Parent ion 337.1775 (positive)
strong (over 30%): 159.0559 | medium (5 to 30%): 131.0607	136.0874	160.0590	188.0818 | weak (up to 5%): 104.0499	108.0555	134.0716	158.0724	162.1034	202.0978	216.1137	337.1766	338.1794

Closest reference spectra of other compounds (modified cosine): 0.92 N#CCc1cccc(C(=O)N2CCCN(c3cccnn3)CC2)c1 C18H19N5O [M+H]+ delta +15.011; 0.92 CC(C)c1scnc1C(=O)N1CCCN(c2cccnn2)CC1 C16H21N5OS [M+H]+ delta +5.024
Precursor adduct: [M+H]+
Possible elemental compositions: C18H20N6O (+1.1 ppm), C14H28N2O5S (-5.0 ppm), C17H24N2O5 (+5.1 ppm), C14H26ClFN4O2 (-7.8 ppm); 41 CHNOPSFCl formulas within 10 ppm
Top-ranked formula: C18H20N6O
Assign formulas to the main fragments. 216.1137 C12H14N3O+, 202.0978 C11H12N3O+, 188.0818 C10H10N3O+, 159.0559 C9H7N2O+, 136.0874 C7H10N3+, 131.0607 C8H7N2+
Notes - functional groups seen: amide; pyridine; imidazole
Top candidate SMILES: Cc1ccn2cc(C(=O)N3CCCN(c4cccnn4)CC3)nc2c1
MS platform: Bruker timsTOF Pro 2
Energy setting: 40 eV
Collision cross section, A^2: 175.7
